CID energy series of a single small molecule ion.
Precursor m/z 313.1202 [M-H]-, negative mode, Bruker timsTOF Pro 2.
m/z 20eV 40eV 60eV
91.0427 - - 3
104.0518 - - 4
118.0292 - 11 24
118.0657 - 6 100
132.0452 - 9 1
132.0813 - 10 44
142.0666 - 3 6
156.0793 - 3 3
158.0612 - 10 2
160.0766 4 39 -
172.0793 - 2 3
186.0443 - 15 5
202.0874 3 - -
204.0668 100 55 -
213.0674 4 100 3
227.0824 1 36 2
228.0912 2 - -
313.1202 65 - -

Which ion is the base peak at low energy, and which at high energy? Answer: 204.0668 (C11H10NO3-) and 118.0657 (C8H8N-), respectively.
FRAGMENTS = 227.0824 C13H11N2O2-; 213.0674 C12H9N2O2-; 204.0668 C11H10NO3-; 186.0443 C10H6N2O2-; 160.0766 C10H10NO-; 158.0612 C10H8NO-; 132.0813 C9H10N-; 118.0657 C8H8N-
FORMULA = C17H18N2O4
SMILES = CC(Cc1ccc(NC(=O)c2cc(C3CC3)no2)cc1)C(=O)O
NAME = 3-[4-(3-cyclopropyl-1,2-oxazole-5-amido)phenyl]-2-methylpropanoic acid
